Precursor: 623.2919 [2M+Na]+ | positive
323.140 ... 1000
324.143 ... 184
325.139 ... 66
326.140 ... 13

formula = C14H24N2O3S
fragments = 323.140 C14H24N2NaO3S+
instrument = Bruker timsTOF Pro 2
collision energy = 60 eV
ccs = 238.8
